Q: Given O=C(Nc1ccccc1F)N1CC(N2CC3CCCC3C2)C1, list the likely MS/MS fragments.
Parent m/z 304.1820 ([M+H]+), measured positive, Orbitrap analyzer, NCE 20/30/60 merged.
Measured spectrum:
m/z 56.0493; I 16.5
m/z 81.0696; I 8.6
m/z 95.0852; I 11.8
m/z 124.1118; I 19.7
m/z 150.1275; I 98.0
m/z 193.1333; I 59.0
m/z 233.1072; I 9.5
m/z 304.1813; I 100.0
